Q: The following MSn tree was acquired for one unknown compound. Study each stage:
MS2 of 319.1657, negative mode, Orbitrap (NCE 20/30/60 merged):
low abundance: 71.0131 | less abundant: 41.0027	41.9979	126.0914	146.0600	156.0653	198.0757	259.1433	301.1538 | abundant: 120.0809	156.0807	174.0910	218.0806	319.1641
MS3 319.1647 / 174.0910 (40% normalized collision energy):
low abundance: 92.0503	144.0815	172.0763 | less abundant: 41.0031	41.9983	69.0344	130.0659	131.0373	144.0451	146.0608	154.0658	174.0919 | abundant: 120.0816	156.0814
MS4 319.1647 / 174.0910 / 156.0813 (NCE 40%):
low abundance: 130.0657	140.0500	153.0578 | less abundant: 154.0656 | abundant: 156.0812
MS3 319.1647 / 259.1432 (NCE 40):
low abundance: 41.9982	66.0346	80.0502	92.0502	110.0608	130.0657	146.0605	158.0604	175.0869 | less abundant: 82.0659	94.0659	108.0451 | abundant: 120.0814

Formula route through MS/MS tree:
C17H23N2O4-, minus C2H4O2 gives C15H19N2O2-
1. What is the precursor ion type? [M-H]-
2. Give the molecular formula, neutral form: C17H24N2O4
3. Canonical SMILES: CCc1ccccc1NC(=O)CC(NCC1CCCO1)C(=O)O
